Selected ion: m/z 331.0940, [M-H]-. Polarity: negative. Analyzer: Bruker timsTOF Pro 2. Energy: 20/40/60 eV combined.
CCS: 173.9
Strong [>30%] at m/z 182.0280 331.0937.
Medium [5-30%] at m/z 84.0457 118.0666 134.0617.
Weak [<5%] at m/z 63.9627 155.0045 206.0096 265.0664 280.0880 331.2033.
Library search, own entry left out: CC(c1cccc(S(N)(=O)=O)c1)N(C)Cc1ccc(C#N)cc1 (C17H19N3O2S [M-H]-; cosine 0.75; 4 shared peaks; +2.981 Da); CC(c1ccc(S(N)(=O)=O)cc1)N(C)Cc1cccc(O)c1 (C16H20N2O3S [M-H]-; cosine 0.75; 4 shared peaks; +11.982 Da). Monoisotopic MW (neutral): 332.1006. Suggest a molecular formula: C14H18F2N2O3S. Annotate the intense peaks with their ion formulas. 182.0280 C8H8NO2S-; 118.0666 C8H8N-; 84.0457 C4H6NO-. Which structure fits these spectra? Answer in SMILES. CC(CN1CCCC1=O)Nc1ccc(S(=O)(=O)C(F)F)cc1. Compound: 1-{2-[(4-difluoromethanesulfonylphenyl)amino]propyl}pyrrolidin-2-one.
